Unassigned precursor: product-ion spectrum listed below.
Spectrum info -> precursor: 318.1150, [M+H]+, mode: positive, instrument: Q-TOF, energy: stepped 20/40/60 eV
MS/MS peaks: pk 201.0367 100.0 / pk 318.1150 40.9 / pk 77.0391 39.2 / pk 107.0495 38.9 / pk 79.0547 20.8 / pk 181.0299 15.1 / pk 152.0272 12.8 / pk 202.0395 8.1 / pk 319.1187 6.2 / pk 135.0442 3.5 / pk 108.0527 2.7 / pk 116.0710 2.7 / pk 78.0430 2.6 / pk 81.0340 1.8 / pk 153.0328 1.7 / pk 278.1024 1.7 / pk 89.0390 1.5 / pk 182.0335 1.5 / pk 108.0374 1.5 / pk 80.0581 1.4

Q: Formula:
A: C14H17F2NO5
Q: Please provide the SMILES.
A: CN(Cc1ccc(CO)c2c1OC(F)(F)O2)C1COCC1O
